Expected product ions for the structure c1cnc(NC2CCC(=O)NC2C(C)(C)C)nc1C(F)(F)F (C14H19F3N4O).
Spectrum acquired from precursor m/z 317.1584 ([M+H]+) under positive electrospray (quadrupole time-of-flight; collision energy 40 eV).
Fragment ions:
67.055; 3% [C5H7+] | 69.071; 4% [C5H9+] | 84.045; 32% [C4H6NO+] | 95.086; 6% [C7H11+] | 98.060; 54% [C5H8NO+]
109.102; 12% [C8H13+] | 126.128; 3% [C8H16N+] | 144.037; 14% [C5H4F2N3+] | 154.123; 7% [C9H16NO+] | 164.043; 49% [C5H5F3N3+]
176.043; 2% [C6H5F3N3+] | 182.053; 2% [C8H6F2N3+] | 202.059; 100% [C8H7F3N3+] | 216.074; 5% [C9H9F3N3+] | 229.070; 3% [C9H8F3N4+]
230.054; 12% [C9H7F3N3O+]
